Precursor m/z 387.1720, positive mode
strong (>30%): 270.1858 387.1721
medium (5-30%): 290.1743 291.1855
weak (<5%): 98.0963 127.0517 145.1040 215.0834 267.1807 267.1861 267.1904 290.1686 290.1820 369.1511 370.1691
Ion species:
[M+Na]+
Formula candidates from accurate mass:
C13H27F3N2O6 (+1.8 ppm), C19H28N2O3S (+2.0 ppm), C11H24F4N6O3 (-5.0 ppm), C16H29F5OS (-8.6 ppm); 58 CHNOPSFCl formulas within 10 ppm
Candidate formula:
C19H28N2O3S
Precursor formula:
C19H28N2NaO3S+
Interpreted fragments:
270.1858 C18H24NO+, 267.1807 C16H24N2Na+, 98.0963 C6H12N+
Double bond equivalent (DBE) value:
7
Write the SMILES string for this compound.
CS(=O)(=O)NCC1CCCCN1C(=O)Cc1ccc2c(c1)CCCC2
MS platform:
Bruker timsTOF Pro 2
Collision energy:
40 eV
CCS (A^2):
185.6
